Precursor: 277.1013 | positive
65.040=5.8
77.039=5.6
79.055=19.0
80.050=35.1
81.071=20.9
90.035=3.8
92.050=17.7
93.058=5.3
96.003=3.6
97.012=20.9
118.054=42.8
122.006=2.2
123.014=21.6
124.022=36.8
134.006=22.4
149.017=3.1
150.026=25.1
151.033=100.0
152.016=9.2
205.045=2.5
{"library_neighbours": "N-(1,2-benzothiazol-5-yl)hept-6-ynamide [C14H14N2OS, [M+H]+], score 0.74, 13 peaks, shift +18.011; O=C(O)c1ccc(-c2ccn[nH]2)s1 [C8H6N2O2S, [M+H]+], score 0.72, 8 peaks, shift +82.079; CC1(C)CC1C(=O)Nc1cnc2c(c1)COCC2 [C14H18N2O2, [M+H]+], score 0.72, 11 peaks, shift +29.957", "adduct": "[M+H]+", "candidate_formulas": "C22H12 (+0.4 ppm), C14H16N2O2S (+2.8 ppm), C8H19Cl2FN4O (+7.3 ppm); 36 CHNOPSFCl formulas within 10 ppm", "formula": "C14H16N2O2S", "fragments": "151.033 C7H7N2S+; 150.026 C7H6N2S+; 80.050 C5H6N+", "smiles": "O=C(Nc1ccc2ncsc2c1)C1CCC(O)CC1", "instrument": "Bruker timsTOF Pro 2", "collision_energy": "60 eV", "ccs": "173.9"}
